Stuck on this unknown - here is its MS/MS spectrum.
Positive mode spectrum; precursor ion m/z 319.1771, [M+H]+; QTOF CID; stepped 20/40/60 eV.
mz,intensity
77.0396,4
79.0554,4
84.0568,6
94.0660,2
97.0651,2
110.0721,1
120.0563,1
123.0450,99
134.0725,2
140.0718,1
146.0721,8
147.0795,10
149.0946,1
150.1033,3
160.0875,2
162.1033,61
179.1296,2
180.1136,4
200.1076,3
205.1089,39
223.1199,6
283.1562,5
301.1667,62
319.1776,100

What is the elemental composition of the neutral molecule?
C16H22N4O3
Proposed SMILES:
Cc1cc(C(=O)NCC2CC(c3nncn3C)CC2O)oc1C
